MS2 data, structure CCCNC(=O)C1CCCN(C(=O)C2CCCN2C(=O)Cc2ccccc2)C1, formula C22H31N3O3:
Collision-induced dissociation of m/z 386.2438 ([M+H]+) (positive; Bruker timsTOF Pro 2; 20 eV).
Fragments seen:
| m/z | rel. int. | ion |
|---|---|---|
| 188.108 | 999 | C12H14NO+ |
| 216.103 | 940 | C13H14NO2+ |
| 171.150 | 361 | C9H19N2O+ |
| 386.244 | 146 | C22H32N3O3+ |
| 70.066 | 55 | C4H8N+ |
